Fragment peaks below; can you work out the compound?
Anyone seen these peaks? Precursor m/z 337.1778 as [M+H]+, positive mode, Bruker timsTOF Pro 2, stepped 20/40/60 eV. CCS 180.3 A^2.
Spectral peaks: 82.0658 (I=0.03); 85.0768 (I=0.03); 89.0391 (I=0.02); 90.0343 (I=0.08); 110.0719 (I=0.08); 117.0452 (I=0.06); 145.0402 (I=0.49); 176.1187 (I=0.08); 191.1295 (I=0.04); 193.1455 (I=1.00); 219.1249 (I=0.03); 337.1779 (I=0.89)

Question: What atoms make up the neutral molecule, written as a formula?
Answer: C18H20N6O
Question: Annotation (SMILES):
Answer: O=C(c1n[nH]c2ccccc12)N1CCC(c2nnc3n2CCC3)CC1
